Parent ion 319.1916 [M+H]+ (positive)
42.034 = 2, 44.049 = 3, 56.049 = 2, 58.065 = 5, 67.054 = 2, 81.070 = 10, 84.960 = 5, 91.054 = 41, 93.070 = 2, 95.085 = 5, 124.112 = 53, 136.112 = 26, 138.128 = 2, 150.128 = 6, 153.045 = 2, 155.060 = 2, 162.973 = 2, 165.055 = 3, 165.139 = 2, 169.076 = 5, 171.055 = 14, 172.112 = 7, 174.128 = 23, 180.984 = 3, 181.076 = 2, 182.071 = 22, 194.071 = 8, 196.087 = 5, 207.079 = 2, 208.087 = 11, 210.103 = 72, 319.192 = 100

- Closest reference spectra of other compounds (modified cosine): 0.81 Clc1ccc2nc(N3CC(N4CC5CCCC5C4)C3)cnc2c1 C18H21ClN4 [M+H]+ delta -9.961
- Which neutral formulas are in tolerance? C20H22N4 (-0.4 ppm), C17H31FS2 (-2.5 ppm), C9H25ClF2N8 (-4.9 ppm); 10 CHNOPSFCl formulas within 5 ppm
- Identify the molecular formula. C20H22N4
- How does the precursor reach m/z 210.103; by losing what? C7H11N
- Hydrogen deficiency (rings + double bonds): 12
- Best-matching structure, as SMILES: N#Cc1cc(N2CC(N3CC4CCCC4C3)C2)nc2ccccc12
- Which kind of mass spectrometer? Orbitrap ID-X
- Energy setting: stepped or merged NCE 20/30/60
